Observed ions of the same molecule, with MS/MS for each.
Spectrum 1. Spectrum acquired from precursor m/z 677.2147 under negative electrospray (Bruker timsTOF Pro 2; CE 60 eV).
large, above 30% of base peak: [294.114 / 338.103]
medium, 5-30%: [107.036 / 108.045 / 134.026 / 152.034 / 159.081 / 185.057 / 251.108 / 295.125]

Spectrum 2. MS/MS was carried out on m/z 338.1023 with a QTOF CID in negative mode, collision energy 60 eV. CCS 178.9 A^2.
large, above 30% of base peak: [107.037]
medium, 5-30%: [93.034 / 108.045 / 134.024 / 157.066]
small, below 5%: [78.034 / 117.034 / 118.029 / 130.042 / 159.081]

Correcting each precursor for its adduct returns 339.1110 from 677.2147 as [2M-H]-; 339.1096 from 338.1023 as [M-H]-.
Q: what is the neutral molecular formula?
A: C19H17NO5
Q: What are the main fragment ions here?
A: from the [2M-H]- precursor, 338.103 C19H16NO5-; 294.114 C18H16NO3-; 159.081 C11H11O-; 134.026 C7H4NO2-; 108.045 C6H6NO-
Q: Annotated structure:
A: O=C(O)c1cc(NC(=O)C2CC23CCOc2ccccc23)ccc1O
